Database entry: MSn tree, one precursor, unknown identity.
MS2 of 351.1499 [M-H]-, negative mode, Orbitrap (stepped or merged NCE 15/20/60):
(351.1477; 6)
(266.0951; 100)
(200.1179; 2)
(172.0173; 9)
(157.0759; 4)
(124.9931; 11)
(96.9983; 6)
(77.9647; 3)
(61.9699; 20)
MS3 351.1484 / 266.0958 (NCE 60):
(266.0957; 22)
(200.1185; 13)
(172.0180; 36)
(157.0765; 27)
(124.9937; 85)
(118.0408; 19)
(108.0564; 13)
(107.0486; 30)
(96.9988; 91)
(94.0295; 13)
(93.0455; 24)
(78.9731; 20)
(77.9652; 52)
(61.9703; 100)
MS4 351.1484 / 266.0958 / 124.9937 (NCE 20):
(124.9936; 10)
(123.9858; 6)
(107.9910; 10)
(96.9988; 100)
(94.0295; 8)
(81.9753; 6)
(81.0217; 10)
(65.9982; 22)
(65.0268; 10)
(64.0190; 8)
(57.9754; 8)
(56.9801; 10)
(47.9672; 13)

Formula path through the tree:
C16H23N4O3S-, minus C4H7NO gives C12H16N3O2S-, minus C7H13N2O gives C5H3NOS-
Formula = C16H24N4O3S
Class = Lipids and lipid-like molecules > Prenol lipids > Monoterpenoids
Smiles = CC(C)NC(=O)NS(=O)(=O)c1cnccc1NC1CC2CCC1C2
